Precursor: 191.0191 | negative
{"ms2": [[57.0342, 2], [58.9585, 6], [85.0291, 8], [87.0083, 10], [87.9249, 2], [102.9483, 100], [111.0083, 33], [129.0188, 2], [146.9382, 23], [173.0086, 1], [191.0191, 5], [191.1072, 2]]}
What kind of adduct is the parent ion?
[M-H]-
Which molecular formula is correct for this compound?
C6H8O7
MS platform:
Orbitrap ID-X
CE:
NCE 20%
